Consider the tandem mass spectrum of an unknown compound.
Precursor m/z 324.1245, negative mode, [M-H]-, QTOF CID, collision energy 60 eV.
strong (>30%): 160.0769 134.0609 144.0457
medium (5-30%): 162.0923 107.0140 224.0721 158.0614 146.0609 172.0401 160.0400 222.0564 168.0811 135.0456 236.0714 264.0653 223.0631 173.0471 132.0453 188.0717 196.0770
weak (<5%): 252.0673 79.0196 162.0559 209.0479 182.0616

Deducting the [M-H]- adduct from the precursor gives 324.1245 + 1.0073 = 325.1318 Da.
10 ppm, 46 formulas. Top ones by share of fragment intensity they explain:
C12H19N7O2S -1.0 ppm, 97%
C19H19NO4 +1.1 ppm, 100%
C13H20N5O3P +4.3 ppm, 98%
C12H16FN7O3 +5.9 ppm, 100%
Result: C19H19NO4 (+1.1 ppm, RDBE 11). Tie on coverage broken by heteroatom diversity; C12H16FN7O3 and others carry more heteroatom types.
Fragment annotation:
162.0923 C10H12NO-, loss of C9H6O3
160.0769 C10H10NO-, loss of C9H8O3
144.0457 C9H6NO-, loss of C10H12O3
134.0609 C8H8NO-, loss of C11H10O3
107.0140 C6H3O2-, loss of C13H15NO2
Fragment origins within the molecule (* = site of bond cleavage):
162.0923 *N1CCC(C)c2cccc(O)c21
160.0769 *N1CCC(C)c2cccc(O)c21
144.0457 *C1CCN(*)c2c(O)cccc21
Final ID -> CC1CCN(C(=O)c2ccc3c(c2)OCCO3)c2c(O)cccc21 | C19H19NO4
